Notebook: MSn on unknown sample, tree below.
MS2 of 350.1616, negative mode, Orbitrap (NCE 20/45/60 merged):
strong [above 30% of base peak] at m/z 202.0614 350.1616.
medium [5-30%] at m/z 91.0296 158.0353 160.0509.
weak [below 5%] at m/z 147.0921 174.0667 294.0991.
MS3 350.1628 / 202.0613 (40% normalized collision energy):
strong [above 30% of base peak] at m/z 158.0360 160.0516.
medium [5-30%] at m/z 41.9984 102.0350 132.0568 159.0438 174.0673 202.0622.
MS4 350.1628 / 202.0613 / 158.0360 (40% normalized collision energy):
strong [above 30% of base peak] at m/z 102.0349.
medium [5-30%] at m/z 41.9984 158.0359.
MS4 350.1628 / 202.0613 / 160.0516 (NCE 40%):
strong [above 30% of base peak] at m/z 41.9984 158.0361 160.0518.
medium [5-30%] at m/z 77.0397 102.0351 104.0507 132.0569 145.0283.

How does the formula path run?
C19H20N5O2-, minus C9H12N2 gives C10H8N3O2-, minus C2H4O gives C8H4N3O-
C19H20N5O2-, minus C9H12N2 gives C10H8N3O2-, minus C2H2O gives C8H6N3O-
Question: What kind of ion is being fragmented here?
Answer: [M-H]-
Question: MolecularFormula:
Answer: C19H21N5O2
Question: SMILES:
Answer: Cc1ccc(-c2[nH]nc(NC(=O)c3ccc(NCC4CC4)nc3)c2C)o1
Question: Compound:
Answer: 6-[(cyclopropylmethyl)amino]-N-[4-methyl-3-(5-methylfuran-2-yl)-1H-pyrazol-5-yl]pyridine-3-carboxamide
